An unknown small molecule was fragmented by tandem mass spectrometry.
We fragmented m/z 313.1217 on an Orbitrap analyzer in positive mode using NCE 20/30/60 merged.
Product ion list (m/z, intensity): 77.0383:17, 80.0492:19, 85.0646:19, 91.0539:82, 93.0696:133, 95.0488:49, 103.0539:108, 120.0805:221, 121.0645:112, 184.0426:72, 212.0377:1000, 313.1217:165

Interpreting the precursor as [M+H]+ gives M = 313.1217 - 1.0073, i.e. 312.1144 Da.
Elemental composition C14H20N2O4S (+0.1 ppm, RDBE 6), picked from 24 formulas within 5 ppm.
Peak-by-peak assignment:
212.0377 C9H10NO3S+, loss of C5H11NO
184.0426 C8H10NO2S+, loss of C6H11NO2
120.0805 C8H10N+, loss of C6H11NO4S
103.0539 C8H7+, loss of C6H14N2O4S
95.0488 C6H7O+, loss of C8H14N2O3S
Possible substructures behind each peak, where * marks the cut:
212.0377 *C(=O)c1cc(S(N)(=O)=O)cc(C)c1C
184.0426 *c1cc(S(N)(=O)=O)cc(C)c1C
103.0539 *c1cc(*)c(C)c(C)c1
In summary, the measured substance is Cc1cc(S(N)(=O)=O)cc(C(=O)NCC2CCCO2)c1C, of composition C14H20N2O4S.
